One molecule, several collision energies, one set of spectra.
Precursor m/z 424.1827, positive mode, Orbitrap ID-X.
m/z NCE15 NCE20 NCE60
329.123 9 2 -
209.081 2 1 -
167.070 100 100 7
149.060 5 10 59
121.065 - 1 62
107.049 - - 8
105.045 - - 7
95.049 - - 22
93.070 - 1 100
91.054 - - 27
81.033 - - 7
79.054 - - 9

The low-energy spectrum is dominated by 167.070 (C9H11O3+), the high-energy spectrum by 93.070 (C7H9+).
Q: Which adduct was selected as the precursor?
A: [M+NH4]+
Q: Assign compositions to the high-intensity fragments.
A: 167.070 C9H11O3+, 149.060 C9H9O2+, 121.065 C8H9O+, 95.049 C6H7O+, 93.070 C7H9+, 91.054 C7H7+
Q: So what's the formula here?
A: C17H26O11
Q: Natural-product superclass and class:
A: Terpenoids / Monoterpenoids / Iridoids monoterpenoids
Q: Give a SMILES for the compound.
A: CC(=O)OC1(C)CC(O)C2(O)C=COC(OC3OC(CO)C(O)C(O)C3O)C12
Q: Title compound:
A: 8-O-Acetylharpagide
Q: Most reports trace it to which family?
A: Lamiaceae
